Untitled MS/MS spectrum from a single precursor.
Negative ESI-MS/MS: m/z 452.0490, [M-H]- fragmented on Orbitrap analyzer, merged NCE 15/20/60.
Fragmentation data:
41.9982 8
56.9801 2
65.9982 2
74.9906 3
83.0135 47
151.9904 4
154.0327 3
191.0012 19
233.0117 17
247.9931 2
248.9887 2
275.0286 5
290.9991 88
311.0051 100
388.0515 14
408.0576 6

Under [M-H]-, neutral M equals 452.0490 + 1.0073 = 453.0563 Da.
Note: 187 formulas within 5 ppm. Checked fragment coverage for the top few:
C16H11F3N7O4P +0.1 ppm, 99%
C19H17ClFN3O5S +0.3 ppm, 100%
C20H15N5O4S2 -0.6 ppm, 100%
C18H17FN3O6PS +0.7 ppm, 100%
C14H14F3N5O7S -0.7 ppm, 100%
Fragment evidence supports C19H17ClFN3O5S and C20H15N5O4S2 equally; accepted formula C19H17ClFN3O5S at +0.3 ppm with RDBE 12.
Fragments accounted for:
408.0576 C18H16ClFN3O3S-, loss of carbon dioxide (CO2)
388.0515 C18H12ClFN3O4-, loss of CH4OS
290.9991 C13H8ClN2O2S-, loss of C6H8FNO3
233.0117 C11H6ClN2O2-, loss of C8H10FNO3S
154.0327 C7H8NOS-, loss of C12H8ClFN2O4
83.0135 C4H3O2-, loss of C15H13ClFN3O3S
41.9982 CNO-, loss of C18H16ClFN2O4S; cyanate
Fragments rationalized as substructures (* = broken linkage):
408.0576 *C1N2C(=O)C(NC(=O)c3c(-c4c(F)cccc4Cl)noc3C)C2SC1(C)C
233.0117 *NC(=O)c1c(-c2c(*)cccc2Cl)noc1C
154.0327 *C1C(=O)N2C1SC(C)(C)C2*
Record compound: Flucloxacillin [C19H17ClFN3O5S] Cc1onc(-c2c(F)cccc2Cl)c1C(=O)NC1C(=O)N2C1SC(C)(C)C2C(=O)O
